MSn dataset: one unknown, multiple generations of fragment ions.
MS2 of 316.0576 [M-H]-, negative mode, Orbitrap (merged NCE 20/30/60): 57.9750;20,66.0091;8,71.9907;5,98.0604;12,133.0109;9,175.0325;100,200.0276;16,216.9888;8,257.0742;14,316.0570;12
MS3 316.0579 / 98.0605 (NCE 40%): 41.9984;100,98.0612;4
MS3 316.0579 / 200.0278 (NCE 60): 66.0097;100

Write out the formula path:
C15H14N3OS2-, minus C10H6N2S2 gives C5H8NO-
Proposed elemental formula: C15H15N3OS2. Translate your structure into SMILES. O=C(NC(=S)Nc1nc(-c2ccccc2)cs1)C1CCC1. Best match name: N-[(4-phenyl-1,3-thiazol-2-yl)carbamothioyl]cyclobutanecarboxamide.
